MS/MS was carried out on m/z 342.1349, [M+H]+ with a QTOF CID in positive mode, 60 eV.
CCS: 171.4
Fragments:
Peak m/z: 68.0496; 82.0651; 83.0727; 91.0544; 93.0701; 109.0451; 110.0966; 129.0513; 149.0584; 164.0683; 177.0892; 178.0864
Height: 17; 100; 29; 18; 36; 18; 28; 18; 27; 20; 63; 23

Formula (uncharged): C14H22F3NO3S
Enter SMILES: CC(C)S(=O)(=O)CC(=O)N1C2CCC1CC(CC(F)(F)F)C2
